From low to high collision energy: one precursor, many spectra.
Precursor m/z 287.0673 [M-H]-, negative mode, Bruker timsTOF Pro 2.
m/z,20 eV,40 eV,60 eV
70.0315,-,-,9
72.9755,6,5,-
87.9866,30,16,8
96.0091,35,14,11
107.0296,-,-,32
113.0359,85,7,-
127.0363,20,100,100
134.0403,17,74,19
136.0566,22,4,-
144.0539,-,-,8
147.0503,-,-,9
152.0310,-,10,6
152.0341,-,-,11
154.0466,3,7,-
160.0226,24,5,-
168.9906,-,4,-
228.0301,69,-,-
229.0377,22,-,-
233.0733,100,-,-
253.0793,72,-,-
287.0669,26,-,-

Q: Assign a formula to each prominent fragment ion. 229.0377 C10H9F2NOS-, 228.0301 C10H8F2NOS-, 136.0566 C8H7FN-, 134.0403 C8H5FN-, 127.0363 C7H5F2-, 107.0296 C7H4F-, 87.9866 C2H2NOS-. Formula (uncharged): C12H14F2N2O2S. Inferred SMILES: NC(=O)CSCC(=O)NCCc1cccc(F)c1F. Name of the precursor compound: 2-[(carbamoylmethyl)sulfanyl]-N-[2-(2,3-difluorophenyl)ethyl]acetamide.
